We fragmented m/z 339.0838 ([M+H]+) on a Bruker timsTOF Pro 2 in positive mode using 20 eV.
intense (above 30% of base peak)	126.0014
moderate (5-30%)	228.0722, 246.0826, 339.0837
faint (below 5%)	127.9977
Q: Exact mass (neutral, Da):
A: 338.0759
Q: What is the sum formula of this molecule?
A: C15H18N2O3S2
Q: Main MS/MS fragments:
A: 246.0826 C13H14N2OS+, 126.0014 C5H4NOS+
Q: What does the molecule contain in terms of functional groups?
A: amide; sulfone; benzene ring; thiazole
Q: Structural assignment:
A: C(C)S(=O)(=O)c1ccccc1N(CC)C(=O)c1csc(C)n1
